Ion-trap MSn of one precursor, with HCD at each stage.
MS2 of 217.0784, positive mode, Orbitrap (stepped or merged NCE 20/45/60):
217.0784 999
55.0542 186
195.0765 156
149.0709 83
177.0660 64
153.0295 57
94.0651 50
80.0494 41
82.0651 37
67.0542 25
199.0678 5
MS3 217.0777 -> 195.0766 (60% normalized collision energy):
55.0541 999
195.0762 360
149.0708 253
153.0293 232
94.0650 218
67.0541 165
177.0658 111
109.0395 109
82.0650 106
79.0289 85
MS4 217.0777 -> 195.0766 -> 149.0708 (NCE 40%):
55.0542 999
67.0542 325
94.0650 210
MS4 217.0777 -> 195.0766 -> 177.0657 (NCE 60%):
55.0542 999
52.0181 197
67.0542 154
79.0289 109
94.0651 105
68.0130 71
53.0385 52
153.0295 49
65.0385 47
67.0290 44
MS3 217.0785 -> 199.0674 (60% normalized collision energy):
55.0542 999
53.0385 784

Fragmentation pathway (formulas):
C9H11F2N2O2+ -(H2O)-> C9H9F2N2O+
adduct: [M+H]+
formula: C9H10F2N2O2
smiles: O=C(O)c1c(C(F)F)nc2n1CCCC2
